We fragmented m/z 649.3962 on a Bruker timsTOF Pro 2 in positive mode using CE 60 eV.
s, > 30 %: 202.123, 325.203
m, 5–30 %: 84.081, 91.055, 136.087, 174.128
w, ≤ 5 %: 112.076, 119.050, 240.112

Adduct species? [2M+H]+
What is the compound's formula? C19H24N4O
Peak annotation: 325.203 C19H25N4O+; 240.112 C14H14N3O+; 202.123 C13H16NO+; 174.128 C12H16N+; 136.087 C7H10N3+; 91.055 C7H7+; 84.081 C5H10N+
Is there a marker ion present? 91.055 = benzyl/tropylium, 84.081 = tetrahydropyridinium (piperidine type)
Unsaturation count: 10
Propose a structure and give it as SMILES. c1(C(=O)N2CCCCC2)ccc(CNc2ncc(C)c(C)n2)cc1
